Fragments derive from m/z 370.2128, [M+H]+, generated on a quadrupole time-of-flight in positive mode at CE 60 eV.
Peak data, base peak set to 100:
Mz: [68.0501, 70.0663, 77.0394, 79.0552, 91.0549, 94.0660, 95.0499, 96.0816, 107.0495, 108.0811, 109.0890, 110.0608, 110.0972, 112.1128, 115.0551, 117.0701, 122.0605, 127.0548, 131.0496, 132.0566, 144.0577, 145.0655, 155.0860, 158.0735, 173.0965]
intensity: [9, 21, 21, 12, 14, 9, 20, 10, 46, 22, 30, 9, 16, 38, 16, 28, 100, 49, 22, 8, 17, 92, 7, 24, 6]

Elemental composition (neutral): C21H27N3O3. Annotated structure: O=C(Cc1c(C)noc1C)NC1CC2(CCN(C)CC2)Oc2ccccc21. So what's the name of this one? 2-(3,5-dimethyl-1,2-oxazol-4-yl)-N-{1'-methyl-3,4-dihydrospiro[1-benzopyran-2,4'-piperidin]-4-yl}acetamide.
